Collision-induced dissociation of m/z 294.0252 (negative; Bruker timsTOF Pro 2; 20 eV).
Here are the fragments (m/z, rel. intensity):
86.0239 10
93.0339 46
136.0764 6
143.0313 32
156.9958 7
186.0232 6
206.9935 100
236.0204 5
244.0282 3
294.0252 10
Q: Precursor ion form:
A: [M-H]-
Q: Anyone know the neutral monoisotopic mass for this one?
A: 295.0326
Q: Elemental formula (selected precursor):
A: C10H10F2NO5S-
Q: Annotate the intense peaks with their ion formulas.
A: 206.9935 C7H5F2O3S-; 143.0313 C7H5F2O-; 93.0339 C6H5O-
Q: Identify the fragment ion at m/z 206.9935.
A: C7H5F2O3S-
Q: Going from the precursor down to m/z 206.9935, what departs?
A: C3H5NO2
Q: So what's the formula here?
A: C10H11F2NO5S
Q: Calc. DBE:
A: 5
Q: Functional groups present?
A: carboxylic acid; sulfonamide; benzene ring
Q: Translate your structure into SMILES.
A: CN(CC(=O)O)S(=O)(=O)c1ccccc1OC(F)F
Q: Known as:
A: 2-[N-methyl-2-(difluoromethoxy)benzenesulfonamido]acetic acid
